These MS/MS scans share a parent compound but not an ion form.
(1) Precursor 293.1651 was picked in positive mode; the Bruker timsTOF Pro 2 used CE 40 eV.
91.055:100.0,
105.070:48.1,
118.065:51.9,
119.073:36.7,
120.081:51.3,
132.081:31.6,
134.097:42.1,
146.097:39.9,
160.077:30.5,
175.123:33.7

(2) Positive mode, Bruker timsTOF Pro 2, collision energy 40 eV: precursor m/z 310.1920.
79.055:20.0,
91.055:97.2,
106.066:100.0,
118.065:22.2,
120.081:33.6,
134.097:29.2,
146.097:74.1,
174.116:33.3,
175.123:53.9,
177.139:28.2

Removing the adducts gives 309.1844 from 293.1651 as [M+H-NH3]+; 309.1847 from 310.1920 as [M+H]+.
Formula: C19H23N3O
Which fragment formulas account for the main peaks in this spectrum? from the [M+H]+ precursor, 175.123 C11H15N2+, 146.097 C10H12N+, 120.081 C8H10N+, 106.066 C7H8N+, 91.055 C7H7+
Annotation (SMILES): O=C(C(N)c1ccccc1)N1CCN(c2ccccc2C)CC1
Identity: (2R)-2-amino-1-[4-(2-methylphenyl)piperazin-1-yl]-2-phenylethan-1-one
